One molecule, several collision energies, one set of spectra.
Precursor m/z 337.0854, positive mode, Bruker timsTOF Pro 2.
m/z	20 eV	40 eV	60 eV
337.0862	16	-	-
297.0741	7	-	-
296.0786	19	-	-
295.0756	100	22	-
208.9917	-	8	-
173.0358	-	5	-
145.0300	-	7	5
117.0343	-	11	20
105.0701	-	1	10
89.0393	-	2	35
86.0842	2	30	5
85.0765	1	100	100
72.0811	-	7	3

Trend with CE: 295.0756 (C13H15N2O4S+) dominant early, 85.0765 (C4H9N2+) dominant late.
adduct: [M+H]+
fragments: 295.0756 C13H15N2O4S+; 117.0343 C8H5O+; 86.0842 C4H10N2+; 85.0765 C4H9N2+
formula: C15H16N2O5S
smiles: CC(=O)N1CCN(S(=O)(=O)c2ccc3oc(=O)ccc3c2)CC1
